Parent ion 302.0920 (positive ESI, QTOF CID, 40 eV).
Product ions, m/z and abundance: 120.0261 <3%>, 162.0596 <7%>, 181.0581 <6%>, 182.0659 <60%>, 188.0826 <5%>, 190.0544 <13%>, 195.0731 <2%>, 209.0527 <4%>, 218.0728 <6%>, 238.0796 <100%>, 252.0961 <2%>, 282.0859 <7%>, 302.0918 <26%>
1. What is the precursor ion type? [M+H]+
2. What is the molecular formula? C13H11F4N3O
3. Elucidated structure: Cn1c(C(F)F)nc2cc(C(=O)N3CC(F)(F)C3)ccc21
